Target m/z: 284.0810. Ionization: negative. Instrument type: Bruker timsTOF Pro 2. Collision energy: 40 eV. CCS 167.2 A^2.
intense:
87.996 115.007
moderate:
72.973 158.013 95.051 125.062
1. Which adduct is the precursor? [M-H]-
2. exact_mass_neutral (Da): 285.0880
3. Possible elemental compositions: C12H16ClN3O3 (+0.9 ppm), C10H12F5N3O (-6.2 ppm), C12H16ClF4N (-8.6 ppm), C10H15ClF3N3O (+9.5 ppm); 29 CHNOPSFCl formulas within 10 ppm
4. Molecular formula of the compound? C12H16ClN3O3
5. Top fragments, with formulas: 158.013 C5H5ClN3O-, 125.062 C7H9O2-, 115.007 C4H4ClN2-, 95.051 C6H7O-
6. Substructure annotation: carboxylic acid; amide; pyrazole; aryl chloride
7. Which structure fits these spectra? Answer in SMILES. Cn1ncc(Cl)c1C(=O)NCC(CC1CC1)C(=O)O
